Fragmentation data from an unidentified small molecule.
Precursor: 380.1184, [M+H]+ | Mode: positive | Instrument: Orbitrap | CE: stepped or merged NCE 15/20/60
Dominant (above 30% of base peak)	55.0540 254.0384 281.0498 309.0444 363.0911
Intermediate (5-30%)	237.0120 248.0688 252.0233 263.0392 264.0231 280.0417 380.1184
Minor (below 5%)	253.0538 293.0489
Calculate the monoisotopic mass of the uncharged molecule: 379.1103. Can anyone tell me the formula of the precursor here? C19H18N5O2S+. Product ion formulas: 363.0911 C19H15N4O2S+, 309.0444 C15H9N4O2S+, 293.0489 C15H9N4OS+, 281.0498 C14H9N4OS+, 264.0231 C14H6N3OS+, 263.0392 C14H7N4S+, 252.0233 C13H6N3OS+, 55.0540 C4H7+. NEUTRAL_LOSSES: H3N (ammonia) to 363.0911. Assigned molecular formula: C19H17N5O2S. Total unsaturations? 14. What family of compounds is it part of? Phenylpyridines. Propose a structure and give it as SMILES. N#Cc1c(N)nc(SCC(N)=O)c(C#N)c1-c1ccc(OCC2CC2)cc1. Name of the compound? BAY 60-6583.
